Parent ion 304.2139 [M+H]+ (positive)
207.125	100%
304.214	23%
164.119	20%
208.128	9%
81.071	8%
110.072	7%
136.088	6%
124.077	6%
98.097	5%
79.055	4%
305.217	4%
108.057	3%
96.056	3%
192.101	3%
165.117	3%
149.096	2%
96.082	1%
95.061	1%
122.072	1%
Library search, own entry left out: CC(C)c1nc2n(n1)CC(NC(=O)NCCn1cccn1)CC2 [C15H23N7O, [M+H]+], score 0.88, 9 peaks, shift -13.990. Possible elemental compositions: C16H25N5O (+2.4 ppm), C14H30N3O2P (-3.1 ppm), C11H25F4N5 (+6.6 ppm), C15H29NO5 (+6.8 ppm); 8 CHNOPSFCl formulas within 10 ppm. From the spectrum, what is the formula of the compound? C16H25N5O. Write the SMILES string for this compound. CC1=CCCN(C(=O)NC2CCCN(c3ccnn3C)C2)C1. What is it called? 5-methyl-N-[1-(1-methyl-1H-pyrazol-5-yl)piperidin-3-yl]-1,2,3,6-tetrahydropyridine-1-carboxamide. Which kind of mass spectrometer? Bruker timsTOF Pro 2. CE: stepped 20/40/60 eV. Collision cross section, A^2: 176.3.
